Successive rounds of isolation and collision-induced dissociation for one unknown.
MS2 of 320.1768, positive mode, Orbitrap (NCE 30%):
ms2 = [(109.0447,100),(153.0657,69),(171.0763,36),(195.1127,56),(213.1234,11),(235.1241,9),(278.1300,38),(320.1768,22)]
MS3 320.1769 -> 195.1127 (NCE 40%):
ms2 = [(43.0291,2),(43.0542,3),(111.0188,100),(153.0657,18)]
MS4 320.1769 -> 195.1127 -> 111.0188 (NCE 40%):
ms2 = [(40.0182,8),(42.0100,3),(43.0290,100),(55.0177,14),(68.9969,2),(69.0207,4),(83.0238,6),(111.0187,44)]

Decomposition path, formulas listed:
C17H23FN3O2+ -(C7H8FN)-> C10H15N2O2+
Adduct: [M+H]+
Formula: C17H22FN3O2
Smiles: CCCOc1nn(CCC)cc1C(=O)NCc1ccc(F)cc1
